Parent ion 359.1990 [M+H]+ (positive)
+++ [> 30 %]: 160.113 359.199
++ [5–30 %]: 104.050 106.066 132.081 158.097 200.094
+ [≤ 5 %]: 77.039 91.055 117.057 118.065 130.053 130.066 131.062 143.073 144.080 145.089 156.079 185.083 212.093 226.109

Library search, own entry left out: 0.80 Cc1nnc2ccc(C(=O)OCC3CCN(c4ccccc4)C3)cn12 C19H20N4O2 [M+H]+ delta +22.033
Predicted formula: C21H22N6
Key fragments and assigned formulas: 200.094 C10H10N5+; 160.113 C11H14N+; 158.097 C11H12N+; 132.081 C9H10N+; 118.065 C8H8N+; 106.066 C7H8N+; 104.050 C7H6N+; 77.039 C6H5+
Putative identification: N-{3-methyl-[1,2,4]triazolo[3,4-a]phthalazin-6-yl}-1-phenylpiperidin-4-amine
Which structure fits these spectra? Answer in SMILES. Cc1nnc2c3ccccc3c(NC3CCN(c4ccccc4)CC3)nn12
Instrument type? Bruker timsTOF Pro 2
CE: stepped 20/40/60 eV
CCS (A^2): 192.6
